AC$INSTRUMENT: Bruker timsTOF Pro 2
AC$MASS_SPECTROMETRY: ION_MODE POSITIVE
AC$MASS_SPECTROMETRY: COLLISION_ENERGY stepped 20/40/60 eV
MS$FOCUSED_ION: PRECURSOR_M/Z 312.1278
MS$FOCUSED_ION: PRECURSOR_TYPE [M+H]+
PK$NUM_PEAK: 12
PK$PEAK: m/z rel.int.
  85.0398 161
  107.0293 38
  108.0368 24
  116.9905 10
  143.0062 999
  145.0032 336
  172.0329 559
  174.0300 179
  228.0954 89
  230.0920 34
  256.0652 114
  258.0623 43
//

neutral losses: C4H8 (butene) to 256.0652
formula: C15H19ClFN3O
smiles: Cc1nnc(CN(Cc2cc(F)ccc2Cl)C(C)(C)C)o1
